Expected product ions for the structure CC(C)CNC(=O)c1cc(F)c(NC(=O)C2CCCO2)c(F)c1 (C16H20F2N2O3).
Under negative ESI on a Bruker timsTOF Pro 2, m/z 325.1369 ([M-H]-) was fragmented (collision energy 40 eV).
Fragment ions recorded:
moz = 206.062, i = 999, ion = C11H9FNO2-; moz = 235.087, i = 189; moz = 186.055, i = 167, ion = C11H8NO2-; moz = 158.024, i = 84; moz = 224.096, i = 72, ion = C11H13FN2O2-
moz = 124.021, i = 46; moz = 132.046, i = 41; moz = 106.029, i = 40; moz = 156.041, i = 40; moz = 183.015, i = 34, ion = C8H3F2NO2-
Ion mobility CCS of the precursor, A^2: 196.9
